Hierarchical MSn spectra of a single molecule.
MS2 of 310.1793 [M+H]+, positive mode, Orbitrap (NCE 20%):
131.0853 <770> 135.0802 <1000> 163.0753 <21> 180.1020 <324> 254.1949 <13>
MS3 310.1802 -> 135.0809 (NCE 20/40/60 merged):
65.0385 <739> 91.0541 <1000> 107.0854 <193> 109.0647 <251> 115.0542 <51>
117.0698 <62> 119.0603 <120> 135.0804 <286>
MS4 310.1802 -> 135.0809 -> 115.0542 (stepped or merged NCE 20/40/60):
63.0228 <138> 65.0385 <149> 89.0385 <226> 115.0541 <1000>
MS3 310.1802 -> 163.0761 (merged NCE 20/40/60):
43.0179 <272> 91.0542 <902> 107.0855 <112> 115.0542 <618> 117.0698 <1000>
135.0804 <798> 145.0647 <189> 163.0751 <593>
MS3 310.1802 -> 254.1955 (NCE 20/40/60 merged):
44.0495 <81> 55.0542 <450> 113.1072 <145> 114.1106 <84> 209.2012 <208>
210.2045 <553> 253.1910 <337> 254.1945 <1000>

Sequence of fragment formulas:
C20H24NO2+ -(C11H13NO)-> C9H11O+ -(H4O)-> C9H7+
C20H24NO2+ -(C10H13N)-> C10H11O2+
Neutral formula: C20H23NO2. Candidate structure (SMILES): Cc1cccc(OC(C)C(=O)NC2CCCc3ccccc32)c1.
